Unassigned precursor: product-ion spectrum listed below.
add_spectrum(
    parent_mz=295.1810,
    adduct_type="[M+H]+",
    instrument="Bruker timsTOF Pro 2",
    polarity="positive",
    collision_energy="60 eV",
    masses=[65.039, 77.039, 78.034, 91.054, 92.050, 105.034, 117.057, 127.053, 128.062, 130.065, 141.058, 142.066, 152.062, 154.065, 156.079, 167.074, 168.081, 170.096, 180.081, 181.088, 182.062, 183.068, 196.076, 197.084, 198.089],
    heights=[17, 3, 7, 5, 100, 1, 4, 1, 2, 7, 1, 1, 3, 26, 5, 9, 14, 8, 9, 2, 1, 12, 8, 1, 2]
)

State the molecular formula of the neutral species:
C19H22N2O
Assigned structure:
c1ccc(COc2ccccc2CNC2C3CCCC32)nc1
